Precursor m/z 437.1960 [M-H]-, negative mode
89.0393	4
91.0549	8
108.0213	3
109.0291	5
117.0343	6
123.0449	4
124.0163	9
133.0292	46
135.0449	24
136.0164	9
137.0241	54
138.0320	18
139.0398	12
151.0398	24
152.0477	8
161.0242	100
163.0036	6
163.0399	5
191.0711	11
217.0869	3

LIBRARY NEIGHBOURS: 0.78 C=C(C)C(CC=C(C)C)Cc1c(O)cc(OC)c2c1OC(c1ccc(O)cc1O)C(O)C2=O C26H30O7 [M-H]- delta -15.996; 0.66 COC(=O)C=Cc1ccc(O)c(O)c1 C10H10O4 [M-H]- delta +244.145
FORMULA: C26H30O6
FRAGMENTS: 191.0711 C11H11O3-; 161.0242 C9H5O3-; 151.0398 C8H7O3-; 139.0398 C7H7O3-; 138.0320 C7H6O3-; 137.0241 C7H5O3-; 135.0449 C8H7O2-; 133.0292 C8H5O2-
CLASS: Flavonoids / Flavans
NP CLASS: Shikimates and Phenylpropanoids > Flavonoids
GROUPS: ketone; phenol; methoxy; benzene ring; prenyl
SMILES: C1(=O)CC(c2ccc(O)cc2O)Oc2c(CC(CC=C(C)C)C(=C)C)c(O)cc(OC)c21
NAME: Kurarinone
MAIN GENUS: Sophora
INSTRUMENT: Orbitrap ID-X
COLLISION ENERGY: 60% (normalized)
